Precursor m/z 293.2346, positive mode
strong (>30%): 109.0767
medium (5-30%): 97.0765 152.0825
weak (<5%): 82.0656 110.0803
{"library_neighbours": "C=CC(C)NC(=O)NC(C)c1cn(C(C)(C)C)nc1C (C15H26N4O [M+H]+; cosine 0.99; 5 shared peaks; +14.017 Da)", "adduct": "[M+H]+", "candidate_formulas": "C14H33N2O2P (-2.2 ppm), C16H28N4O (+3.5 ppm), C15H32O5 (+8.0 ppm), C13H32N4OS (-8.1 ppm); 7 CHNOPSFCl formulas within 10 ppm", "formula": "C16H28N4O", "smiles": "Cc1c(CNC(=O)N2CCCCC2CC(C)C)cnn1C", "instrument": "Bruker timsTOF Pro 2", "collision_energy": "60 eV", "ccs": "179.0"}
